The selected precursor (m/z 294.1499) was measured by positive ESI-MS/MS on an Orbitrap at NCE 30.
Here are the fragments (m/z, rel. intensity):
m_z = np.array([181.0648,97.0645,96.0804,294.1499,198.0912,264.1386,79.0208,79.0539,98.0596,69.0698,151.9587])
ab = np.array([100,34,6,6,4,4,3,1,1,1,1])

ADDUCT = [M+H-H2O]+
CANDIDATE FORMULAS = C12H27ClN3O2P (+0.8 ppm), C12H21N7OS (+1.2 ppm), C19H21NO3 (+3.4 ppm), C17H23F2NS (+4.1 ppm), C9H19F6N5 (-4.1 ppm); 16 CHNOPSFCl formulas within 5 ppm
FORMULA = C19H21NO3
SMILES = O=C(NCC1(O)CCOCC1)c1ccc(-c2ccccc2)cc1
